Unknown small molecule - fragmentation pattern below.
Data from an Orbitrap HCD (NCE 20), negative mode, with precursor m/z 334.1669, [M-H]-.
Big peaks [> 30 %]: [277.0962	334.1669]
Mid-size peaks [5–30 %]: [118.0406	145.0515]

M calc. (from [M-H]-): 334.1669 + 1.0073 = 335.1742 Da
12 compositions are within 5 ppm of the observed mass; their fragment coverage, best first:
C19H21N5O -1.3 ppm, 100%
C14H21F4N5 +2.6 ppm, 84%
C13H26ClF4N3 -2.9 ppm, 78%
C19H29NS2 +0.1 ppm, 62%
Of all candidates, C19H21N5O explains the product ions best (-1.3 ppm, RDBE 12).
The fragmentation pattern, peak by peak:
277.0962 C15H11N5O-, loss of C4H9
145.0515 C7H5N4-, loss of C12H15NO
Fragment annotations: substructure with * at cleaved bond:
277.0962 *C(NC(=O)c1ccnc(-n2cncn2)c1)c1ccccc1
145.0515 *c1ccnc(-n2cncn2)c1
Record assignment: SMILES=c1cccc(C(NC(=O)c2ccnc(-n3cncn3)c2)C(C)(C)C)c1; formula=C19H21N5O
